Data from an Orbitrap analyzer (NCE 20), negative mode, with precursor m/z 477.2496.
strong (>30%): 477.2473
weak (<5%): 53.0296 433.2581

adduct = [M-H]-
neutral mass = 478.2567
formula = C26H38O8
precursor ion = C26H37O8-
class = Lipids and lipid-like molecules > Fatty Acyls > Eicosanoids
smiles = C=C1CC2C(C)(CCC(=O)O)C(C(C)(C)O)CCC2(C)C2(C(=O)OC)C(=O)C(C)(O)C(=O)C12C
